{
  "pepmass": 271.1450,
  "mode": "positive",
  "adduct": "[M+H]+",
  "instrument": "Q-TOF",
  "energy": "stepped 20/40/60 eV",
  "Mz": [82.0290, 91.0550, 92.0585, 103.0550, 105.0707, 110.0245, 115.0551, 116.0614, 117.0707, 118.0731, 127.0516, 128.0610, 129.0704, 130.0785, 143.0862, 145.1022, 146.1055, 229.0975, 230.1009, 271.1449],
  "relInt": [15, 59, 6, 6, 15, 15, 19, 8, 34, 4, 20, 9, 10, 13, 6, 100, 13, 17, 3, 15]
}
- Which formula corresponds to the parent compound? C16H18N2O2
- Number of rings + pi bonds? 9
- Any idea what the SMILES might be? Cc1cc(C(=O)NC(Cc2ccccc2)C2CC2)on1
